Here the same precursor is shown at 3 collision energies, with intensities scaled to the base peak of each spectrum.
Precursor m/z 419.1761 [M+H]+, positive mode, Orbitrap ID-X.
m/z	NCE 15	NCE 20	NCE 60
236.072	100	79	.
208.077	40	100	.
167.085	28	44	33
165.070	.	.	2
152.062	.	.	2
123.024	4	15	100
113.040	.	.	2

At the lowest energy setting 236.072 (C12H11FNO3+) is the base peak; at the highest, 123.024 (C7H4FO+) is.
- Identify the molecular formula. C25H23FN2O3
- Annotated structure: O=C(NCc1ccc(-c2ccccc2)cc1)C1CC(O)CN1C(=O)c1ccc(F)cc1
